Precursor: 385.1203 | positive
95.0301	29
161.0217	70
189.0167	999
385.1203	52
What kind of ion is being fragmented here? [M+H]+
Molecular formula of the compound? C18H19F3N2O2S
What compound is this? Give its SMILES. Cc1nc(C2CCN(C(=O)c3cccc(OC(F)(F)F)c3)CC2)sc1C
Instrument: Bruker timsTOF Pro 2
Energy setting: 40 eV
CCS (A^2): 181.8
